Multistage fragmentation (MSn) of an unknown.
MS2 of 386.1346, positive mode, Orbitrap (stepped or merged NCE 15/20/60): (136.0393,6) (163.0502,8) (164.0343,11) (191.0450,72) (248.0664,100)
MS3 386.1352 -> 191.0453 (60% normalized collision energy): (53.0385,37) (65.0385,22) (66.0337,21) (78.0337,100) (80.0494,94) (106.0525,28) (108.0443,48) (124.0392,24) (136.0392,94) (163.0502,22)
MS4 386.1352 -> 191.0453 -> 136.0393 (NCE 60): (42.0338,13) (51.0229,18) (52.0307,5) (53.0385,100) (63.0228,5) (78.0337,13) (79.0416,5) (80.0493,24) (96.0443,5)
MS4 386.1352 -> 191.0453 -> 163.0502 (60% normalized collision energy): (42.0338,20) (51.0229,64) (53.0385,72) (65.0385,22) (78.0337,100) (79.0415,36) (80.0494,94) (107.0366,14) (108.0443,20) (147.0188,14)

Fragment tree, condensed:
C19H20N3O6+ -(C10H13NO3)-> C9H7N2O3+ -(C2HNO)-> C7H6NO2+
C19H20N3O6+ -(C10H13NO3)-> C9H7N2O3+ -(CO)-> C8H7N2O2+
Adduct: [M+H]+
Formula: C19H19N3O6
Smiles: COc1cccc(C2C3=C(COC3=O)Nc3c2c(=O)n(C)c(=O)n3C)c1OC
